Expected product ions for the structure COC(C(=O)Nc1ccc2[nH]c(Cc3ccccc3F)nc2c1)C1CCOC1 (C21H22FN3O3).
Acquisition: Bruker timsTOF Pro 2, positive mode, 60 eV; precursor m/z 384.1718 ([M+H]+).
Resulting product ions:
   Ion m/z Height (%) assignment
  109.0458        100     C7H6F+
  172.0520         42
  226.0910         22
  241.1021         38
  254.1102         33 C15H13FN3+
  268.0908         42
  278.1100         38 C17H13FN3+
  324.1518         79 C19H19FN3O+
